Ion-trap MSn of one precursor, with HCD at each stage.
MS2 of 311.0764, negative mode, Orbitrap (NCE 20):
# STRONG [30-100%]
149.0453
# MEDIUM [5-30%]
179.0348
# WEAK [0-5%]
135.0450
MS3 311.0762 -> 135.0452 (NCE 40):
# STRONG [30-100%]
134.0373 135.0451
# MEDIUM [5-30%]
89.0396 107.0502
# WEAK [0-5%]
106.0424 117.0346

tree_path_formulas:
C14H15O8- -(C6H8O6)-> C8H7O2-
{"adduct": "[M-H]-", "formula": "C14H16O8", "class": "Hydroxycinnamic acids and derivatives", "np_class": "Shikimates and Phenylpropanoids; Phenylpropanoids (C6-C3); Cinnamic acids and derivatives", "name": "4-[(E)-3-(3,4-dihydroxyphenyl)prop-2-enoyl]oxy-2,3-dihydroxy-2-methylbutanoic acid", "smiles": "C(=Cc1ccc(O)c(O)c1)C(=O)OCC(O)C(C)(O)C(=O)O"}
